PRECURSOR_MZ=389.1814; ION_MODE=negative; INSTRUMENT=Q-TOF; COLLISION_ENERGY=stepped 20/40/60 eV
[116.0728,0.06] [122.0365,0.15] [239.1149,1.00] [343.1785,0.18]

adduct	[M+HCOO]-
formula	C18H24N4O3
fragments	343.1785 C18H23N4O3-, 239.1149 C10H15N4O3-, 122.0365 C5H4N3O-
groups	alcohol; urea; benzene ring; pyrrolidine; imidazole
smiles	OC1CC(CO)N(C(=O)NCc2nccn2CCc2ccccc2)C1
